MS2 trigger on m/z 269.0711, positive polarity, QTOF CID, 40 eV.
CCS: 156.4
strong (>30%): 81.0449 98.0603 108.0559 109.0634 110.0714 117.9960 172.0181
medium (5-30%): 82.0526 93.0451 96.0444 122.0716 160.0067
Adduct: [M+H]+
Neutral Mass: 268.0630
Precursor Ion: C10H13N4O3S+
Fragments: 172.0181 C5H6N3O2S+, 160.0067 C5H6NO3S+, 117.9960 C3H4NO2S+, 110.0714 C5H8N3+, 108.0559 C5H6N3+, 98.0603 C5H8NO+, 93.0451 C5H5N2+, 81.0449 C4H5N2+
Formula: C10H12N4O3S
Rdbe: 7
Groups: aniline nitrogen, sulfonamide, pyrimidine
Smiles: Cc1ccnc(NS(=O)(=O)c2c(C)noc2C)n1
